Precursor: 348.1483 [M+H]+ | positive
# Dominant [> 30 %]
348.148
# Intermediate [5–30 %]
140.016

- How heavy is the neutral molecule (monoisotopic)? 347.1416
- Which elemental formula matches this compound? C16H21N5O2S
- Any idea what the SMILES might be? Cc1cc(CNC(=O)c2sc(C)nc2C)nc(N2CCOCC2)n1
- MS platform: Orbitrap ID-X
- Which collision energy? NCE 20%
